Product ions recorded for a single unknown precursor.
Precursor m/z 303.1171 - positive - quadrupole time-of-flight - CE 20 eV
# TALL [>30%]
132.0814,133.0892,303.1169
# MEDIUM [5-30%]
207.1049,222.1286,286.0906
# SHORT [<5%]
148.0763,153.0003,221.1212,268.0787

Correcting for [M+H]+, the parent compound comes out at 303.1171 - 1.0073 = 302.1098 Da.
10 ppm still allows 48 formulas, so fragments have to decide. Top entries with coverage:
C13H19FN2O3S -0.7 ppm, 89%
C14H12F2N6 +2.2 ppm, 87%
C7H20FN6O2PS +2.7 ppm, 98%
C16H18N2O2S +3.1 ppm, 98%
Result: C16H18N2O2S (+3.1 ppm, RDBE 9). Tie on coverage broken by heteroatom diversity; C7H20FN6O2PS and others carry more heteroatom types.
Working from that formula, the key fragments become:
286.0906 C16H16NO2S+, loss of ammonia (H3N)
222.1286 C16H16N+, loss of H3NO2S
207.1049 C15H13N+, loss of CH6NO2S
133.0892 C9H11N+, loss of C7H8NO2S
132.0814 C9H10N+, loss of C7H9NO2S
Likely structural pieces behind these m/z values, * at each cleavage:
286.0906 *S(=O)(=O)c1ccccc1CN1CCc2cccc(C)c21
222.1286 *c1ccccc1CN1CCc2cccc(C)c21
207.1049 *c1ccccc1CN1CCc2cccc(*)c21
133.0892 *N1CCc2cccc(C)c21
The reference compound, Cc1cccc2c1N(Cc1ccccc1S(N)(=O)=O)CC2, has the formula C16H18N2O2S.
